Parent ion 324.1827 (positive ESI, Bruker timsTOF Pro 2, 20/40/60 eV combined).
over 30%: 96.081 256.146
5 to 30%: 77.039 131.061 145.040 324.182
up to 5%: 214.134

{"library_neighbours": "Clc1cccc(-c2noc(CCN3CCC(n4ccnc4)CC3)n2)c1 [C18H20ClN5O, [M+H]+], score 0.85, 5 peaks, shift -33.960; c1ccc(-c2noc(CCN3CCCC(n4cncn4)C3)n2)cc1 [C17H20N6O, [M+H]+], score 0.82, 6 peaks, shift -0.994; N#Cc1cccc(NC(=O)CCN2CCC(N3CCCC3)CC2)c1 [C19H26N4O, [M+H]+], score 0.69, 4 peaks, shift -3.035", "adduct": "[M+H]+", "candidate_formulas": "C15H30FNOS2 (+0.4 ppm), C18H21N5O (+2.5 ppm), C12H23F2N5O3 (-4.6 ppm), C14H27ClFN3O2 (-6.7 ppm); 22 CHNOPSFCl formulas within 10 ppm", "formula": "C18H21N5O", "fragments": "256.146 C15H18N3O+; 145.040 C8H5N2O+; 131.061 C8H7N2+; 96.081 C6H10N+; 77.039 C6H5+", "diagnostic_ions": "77.039 = phenyl", "smiles": "c1ccc(-c2noc(CCN3CCCC(n4ccnc4)C3)n2)cc1"}
